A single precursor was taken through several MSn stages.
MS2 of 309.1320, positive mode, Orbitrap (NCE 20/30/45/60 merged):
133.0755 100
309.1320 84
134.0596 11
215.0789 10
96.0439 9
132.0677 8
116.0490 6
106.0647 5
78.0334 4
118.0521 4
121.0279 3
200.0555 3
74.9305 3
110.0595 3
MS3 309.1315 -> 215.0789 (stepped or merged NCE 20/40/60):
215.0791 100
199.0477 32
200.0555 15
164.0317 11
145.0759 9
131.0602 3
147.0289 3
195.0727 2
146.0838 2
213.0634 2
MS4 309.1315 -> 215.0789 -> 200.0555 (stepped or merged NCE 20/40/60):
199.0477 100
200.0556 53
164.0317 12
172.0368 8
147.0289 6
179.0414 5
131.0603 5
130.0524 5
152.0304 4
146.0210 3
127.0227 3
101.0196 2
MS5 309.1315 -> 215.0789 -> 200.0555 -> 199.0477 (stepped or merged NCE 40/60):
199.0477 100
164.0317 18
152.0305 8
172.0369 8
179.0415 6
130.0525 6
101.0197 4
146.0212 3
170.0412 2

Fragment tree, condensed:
C15H16F3N4+ -(C5H6N2)-> C10H10F3N2+ -(CH3)-> C9H7F3N2+ -(H)-> C9H6F3N2+
Question: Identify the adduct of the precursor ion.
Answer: [M+H]+
Question: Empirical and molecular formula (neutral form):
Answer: C15H15F3N4
Question: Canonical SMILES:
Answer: CN(c1ccc(C(F)(F)F)cn1)C1CN(c2ccccn2)C1
